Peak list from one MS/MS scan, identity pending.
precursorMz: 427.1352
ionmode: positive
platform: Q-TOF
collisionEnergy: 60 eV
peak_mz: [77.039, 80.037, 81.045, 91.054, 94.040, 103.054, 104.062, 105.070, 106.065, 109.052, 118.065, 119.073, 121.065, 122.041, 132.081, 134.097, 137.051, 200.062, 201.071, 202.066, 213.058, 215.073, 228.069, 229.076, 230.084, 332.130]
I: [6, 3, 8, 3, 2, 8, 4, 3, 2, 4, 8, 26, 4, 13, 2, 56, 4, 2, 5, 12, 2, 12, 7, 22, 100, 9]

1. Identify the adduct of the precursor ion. [M+H]+
2. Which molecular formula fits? C20H19FN6O2S
3. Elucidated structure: CNS(=O)(=O)c1ccc(C(C)Nc2ccc3nnc(-c4ccc(F)cc4)n3n2)cc1
